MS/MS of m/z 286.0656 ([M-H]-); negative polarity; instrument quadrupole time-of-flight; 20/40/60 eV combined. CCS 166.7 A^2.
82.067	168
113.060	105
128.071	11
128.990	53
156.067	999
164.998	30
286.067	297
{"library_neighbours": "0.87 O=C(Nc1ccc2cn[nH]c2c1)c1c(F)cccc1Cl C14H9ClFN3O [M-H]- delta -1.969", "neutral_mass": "287.0724", "formula": "C13H15ClFNO3", "smiles": "CC(C)CC(NC(=O)c1c(F)cccc1Cl)C(=O)O", "name": "(2R)-2-[(2-chloro-6-fluorophenyl)formamido]-4-methylpentanoic acid"}
